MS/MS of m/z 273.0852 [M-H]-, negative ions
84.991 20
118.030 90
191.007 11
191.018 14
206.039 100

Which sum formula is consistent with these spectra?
C12H13F3N2O2
Groups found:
amide; primary amine; benzene ring; trifluoromethyl
Annotated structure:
NC1c2ccccc2CC1NC(=O)COC(F)(F)F
MS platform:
Bruker timsTOF Pro 2
CE:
stepped 20/40/60 eV
CCS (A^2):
180.2
